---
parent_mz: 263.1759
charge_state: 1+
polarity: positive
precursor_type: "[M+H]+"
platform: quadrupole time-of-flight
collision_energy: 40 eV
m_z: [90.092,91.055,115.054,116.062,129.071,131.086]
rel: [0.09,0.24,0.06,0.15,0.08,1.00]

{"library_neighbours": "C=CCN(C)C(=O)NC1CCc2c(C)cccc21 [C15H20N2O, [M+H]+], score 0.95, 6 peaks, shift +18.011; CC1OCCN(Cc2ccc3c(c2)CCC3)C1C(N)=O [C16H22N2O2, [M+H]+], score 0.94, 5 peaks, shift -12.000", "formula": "C15H22N2O2", "fragments": "131.086 C10H11+; 129.071 C10H9+; 116.062 C9H8+; 91.055 C7H7+; 90.092 C4H12NO+", "diagnostic_ions": "91.055 = benzyl/tropylium", "smiles": "CCC(CO)NC(=O)NC1CCc2c(C)cccc21"}
